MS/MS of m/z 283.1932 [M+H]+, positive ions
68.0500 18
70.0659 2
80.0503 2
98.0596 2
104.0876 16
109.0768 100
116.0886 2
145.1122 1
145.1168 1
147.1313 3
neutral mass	282.1856
candidate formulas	C14H23FN4O (+1.2 ppm), C7H20F2N10 (+6.6 ppm), C16H26O4 (+10.0 ppm); 11 CHNOPSFCl formulas within 10 ppm
formula	C14H23FN4O
fragments	104.0876 C5H11FN+, 68.0500 C4H6N+
smiles	Cc1n[nH]c(C)c1CC(=O)N1CCN(CCCF)CC1
instrument	Bruker timsTOF Pro 2
collision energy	60 eV
ccs	165.7
